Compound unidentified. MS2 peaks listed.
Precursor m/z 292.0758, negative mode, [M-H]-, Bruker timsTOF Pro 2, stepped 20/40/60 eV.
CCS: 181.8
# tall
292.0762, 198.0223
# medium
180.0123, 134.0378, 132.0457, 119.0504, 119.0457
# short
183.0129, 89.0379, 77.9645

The [M-H]- assignment implies a neutral mass of 292.0758 + 1.0073 = 293.0831 Da.
Neutral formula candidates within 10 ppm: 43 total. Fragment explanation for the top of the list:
C13H15N3O3S -1.1 ppm, 100%
C10H13F2N3O5 +2.6 ppm, 97%
C10H16FN3O4S -5.0 ppm, 100%
C8H10F3N7O2 -5.9 ppm, 97%
Fragment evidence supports C13H15N3O3S and C10H16FN3O4S equally; accepted formula C13H15N3O3S at -1.1 ppm with RDBE 8.
Interpretation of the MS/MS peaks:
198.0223 C8H8NO3S-, loss of C5H6N2
180.0123 C8H6NO2S-, loss of C5H8N2O
119.0504 C8H7O-, loss of C5H7N3O2S
89.0379 C7H5-, loss of C6H9N3O3S
77.9645 NO2S-, loss of C13H14N2O
For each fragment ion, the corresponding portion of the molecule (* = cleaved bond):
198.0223 *NS(=O)(=O)c1cccc2c1OCC2
119.0504 *c1cccc2c1OCC2
77.9645 *NS(*)(=O)=O
The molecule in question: N-[2-(1H-pyrazol-4-yl)ethyl]-2,3-dihydro-1-benzofuran-7-sulfonamide (C13H15N3O3S), SMILES O=S(=O)(NCCc1cn[nH]c1)c1cccc2c1OCC2.
